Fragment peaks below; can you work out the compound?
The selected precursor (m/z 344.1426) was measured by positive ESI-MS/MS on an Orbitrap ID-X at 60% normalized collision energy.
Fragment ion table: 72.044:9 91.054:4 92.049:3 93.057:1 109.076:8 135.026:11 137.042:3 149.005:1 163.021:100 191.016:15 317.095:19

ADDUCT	[M+H]+
FORMULA	C18H21N3O2S
GROUPS	amide; pyridine; thiophene
SMILES	c1cnccc1CNC(=O)C1CCc2sc(C(=O)N(C)C)cc2C1
NAME	N2,N2-DIMETHYL-N5-[(PYRIDIN-4-YL)METHYL]-4,5,6,7-TETRAHYDRO-1-BENZOTHIOPHENE-2,5-DICARBOXAMIDE
